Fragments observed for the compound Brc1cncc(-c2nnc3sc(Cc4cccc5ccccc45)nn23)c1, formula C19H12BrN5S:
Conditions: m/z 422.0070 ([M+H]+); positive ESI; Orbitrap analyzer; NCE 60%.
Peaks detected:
               m/z relative abundance         annotation
========================================================
          108.0804                  2
          115.0539                  6
          141.0696                100             C11H9+
          152.0618                  2
          166.0650                  3
          167.0728                  6
          182.9552                 11
